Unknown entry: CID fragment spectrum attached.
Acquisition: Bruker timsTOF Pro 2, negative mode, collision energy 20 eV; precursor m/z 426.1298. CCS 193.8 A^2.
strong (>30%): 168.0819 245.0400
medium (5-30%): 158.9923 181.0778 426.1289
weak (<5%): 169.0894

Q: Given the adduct [M-H]-, what is the neutral mass? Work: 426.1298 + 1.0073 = 427.1371 Da.
Accurate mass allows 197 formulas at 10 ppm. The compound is C22H22FN3O3S (+1.1 ppm, 13 rings plus double bonds).
Going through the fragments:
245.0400 C9H10FN2O3S-, loss of C13H11N
168.0819 C12H10N-, loss of C10H11FN2O3S
158.9923 C6H4FO2S-, loss of C16H17N3O
Annotated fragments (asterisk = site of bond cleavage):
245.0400 *N(*)C(=O)CN(C)S(=O)(=O)c1ccc(F)cc1
158.9923 *S(=O)(=O)c1ccc(F)cc1
We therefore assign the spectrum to c1ccc2[nH]cc(C3=CCN(C(=O)CN(C)S(=O)(=O)c4ccc(F)cc4)CC3)c2c1, a compound of formula C22H22FN3O3S.
